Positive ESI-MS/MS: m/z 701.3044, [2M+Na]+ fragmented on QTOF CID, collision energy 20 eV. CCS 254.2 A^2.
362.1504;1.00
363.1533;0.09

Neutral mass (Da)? 339.1583
Which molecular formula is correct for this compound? C19H21N3O3
